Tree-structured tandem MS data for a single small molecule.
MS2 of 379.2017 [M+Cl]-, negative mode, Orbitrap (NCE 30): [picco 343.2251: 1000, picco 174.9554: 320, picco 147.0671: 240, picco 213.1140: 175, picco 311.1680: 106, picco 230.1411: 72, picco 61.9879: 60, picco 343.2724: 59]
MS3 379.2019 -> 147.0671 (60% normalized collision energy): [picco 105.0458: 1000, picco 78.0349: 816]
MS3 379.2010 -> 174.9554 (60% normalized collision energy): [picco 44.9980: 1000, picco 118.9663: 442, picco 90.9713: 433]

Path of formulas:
C18H28ClN6O- -(C11H21ClN2O)-> C7H7N4-
1. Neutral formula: C18H28N6O
2. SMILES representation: CCN(CC)CC(=O)NCC1CC(Nc2ncnc3cc(C)[nH]c23)C1
